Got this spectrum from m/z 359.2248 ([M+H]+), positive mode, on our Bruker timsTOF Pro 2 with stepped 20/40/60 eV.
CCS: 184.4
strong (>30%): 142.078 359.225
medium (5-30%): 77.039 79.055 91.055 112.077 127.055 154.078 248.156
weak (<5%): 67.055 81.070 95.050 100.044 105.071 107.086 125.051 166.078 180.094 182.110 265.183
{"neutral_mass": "358.2169", "precursor_ion": "C20H28FN4O+", "fragments": "154.078 C7H9FN3+; 142.078 C6H9FN3+; 79.055 C6H7+", "formula": "C20H27FN4O", "smiles": "CCc1ncnc(NCC2CC3(C2)CC(NC(=O)C2CC24CC4)C3)c1F"}
